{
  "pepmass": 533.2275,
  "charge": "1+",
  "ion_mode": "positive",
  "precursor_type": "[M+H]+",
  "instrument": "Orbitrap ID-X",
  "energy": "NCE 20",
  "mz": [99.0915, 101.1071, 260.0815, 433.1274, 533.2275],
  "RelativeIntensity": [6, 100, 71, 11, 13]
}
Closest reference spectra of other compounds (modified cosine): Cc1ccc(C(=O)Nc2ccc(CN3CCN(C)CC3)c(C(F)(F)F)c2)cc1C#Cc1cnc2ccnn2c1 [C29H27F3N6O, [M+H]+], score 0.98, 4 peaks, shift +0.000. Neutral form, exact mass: 532.2198. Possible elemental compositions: C24H33FN8OS2 (-0.1 ppm), C29H27F3N6O (+0.7 ppm), C27H33FN2O8 (-3.5 ppm); 204 CHNOPSFCl formulas within 5 ppm. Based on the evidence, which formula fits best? C29H27F3N6O. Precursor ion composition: C29H28F3N6O+. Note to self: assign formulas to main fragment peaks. 433.1274 C24H16F3N4O+; 260.0815 C16H10N3O+; 101.1071 C5H13N2+. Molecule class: Benzene and substituted derivatives / Anilides. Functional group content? amide; tertiary amine; benzene ring; piperazine; imidazole; trifluoromethyl; alkyne. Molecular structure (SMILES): Cc1ccc(C(=O)Nc2ccc(CN3CCN(C)CC3)c(C(F)(F)F)c2)cc1C#Cc1cnc2cccnn12. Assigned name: Ponatinib.
